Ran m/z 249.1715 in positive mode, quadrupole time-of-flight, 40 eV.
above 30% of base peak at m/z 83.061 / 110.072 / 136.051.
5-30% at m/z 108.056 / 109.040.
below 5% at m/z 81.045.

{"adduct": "[M+H]+", "precursor_ion": "C13H21N4O+", "fragments": "136.051 C6H6N3O+, 110.072 C5H8N3+, 108.056 C5H6N3+, 83.061 C4H7N2+, 81.045 C4H5N2+", "formula": "C13H20N4O", "smiles": "C1CC(C(C)(C)NC(=O)Nc2cnc(C)nc2)C1"}
